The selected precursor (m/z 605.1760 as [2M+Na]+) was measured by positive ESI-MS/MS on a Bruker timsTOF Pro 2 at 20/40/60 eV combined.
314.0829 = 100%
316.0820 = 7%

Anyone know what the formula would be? C15H17NO3S
Q: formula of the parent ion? C30H34N2NaO6S2+
Write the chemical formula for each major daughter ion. 314.0829 C15H17NNaO3S+
Calculate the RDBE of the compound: 8
